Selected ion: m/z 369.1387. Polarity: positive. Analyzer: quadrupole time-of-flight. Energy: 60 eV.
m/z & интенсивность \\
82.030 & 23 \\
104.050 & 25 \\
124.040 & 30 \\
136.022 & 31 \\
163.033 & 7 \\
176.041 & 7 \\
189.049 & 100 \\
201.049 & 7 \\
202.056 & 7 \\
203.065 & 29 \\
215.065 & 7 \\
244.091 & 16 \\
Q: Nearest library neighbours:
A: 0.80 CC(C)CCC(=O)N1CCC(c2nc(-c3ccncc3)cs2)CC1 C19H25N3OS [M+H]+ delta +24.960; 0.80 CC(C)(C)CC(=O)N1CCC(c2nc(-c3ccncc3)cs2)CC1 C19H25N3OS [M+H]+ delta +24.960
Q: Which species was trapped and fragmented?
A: [M+H]+
Q: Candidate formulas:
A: C19H20N4O2S (+2.0 ppm), C11H24F3N2O6P (-2.7 ppm), C14H26ClF4O2P (+5.2 ppm); 104 CHNOPSFCl formulas within 10 ppm
Q: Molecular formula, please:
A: C19H20N4O2S
Q: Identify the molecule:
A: 4-{2-[1-(3,5-dimethyl-1,2-oxazole-4-carbonyl)piperidin-4-yl]-1,3-thiazol-4-yl}pyridine
Q: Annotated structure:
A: Cc1noc(C)c1C(=O)N1CCC(c2nc(-c3ccncc3)cs2)CC1
